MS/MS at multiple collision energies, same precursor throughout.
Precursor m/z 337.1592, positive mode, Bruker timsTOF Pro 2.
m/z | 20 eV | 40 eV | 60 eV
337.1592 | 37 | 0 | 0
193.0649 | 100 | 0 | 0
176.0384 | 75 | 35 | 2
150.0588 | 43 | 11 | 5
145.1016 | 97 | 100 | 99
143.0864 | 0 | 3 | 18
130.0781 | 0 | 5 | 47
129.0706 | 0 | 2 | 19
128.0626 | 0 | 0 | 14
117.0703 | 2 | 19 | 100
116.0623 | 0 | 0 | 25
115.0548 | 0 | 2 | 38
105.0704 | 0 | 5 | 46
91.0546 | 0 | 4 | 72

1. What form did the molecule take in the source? [M+H]+
2. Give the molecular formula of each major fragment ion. 176.0384 C6H10NO3S+; 150.0588 C5H12NO2S+; 145.1016 C11H13+; 143.0864 C11H11+; 130.0781 C10H10+; 129.0706 C10H9+; 128.0626 C10H8+; 117.0703 C9H9+
3. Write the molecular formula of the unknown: C17H24N2O3S
4. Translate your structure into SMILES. CC1CCC(NC(=O)N2CCC(S(C)(=O)=O)C2)c2ccccc21
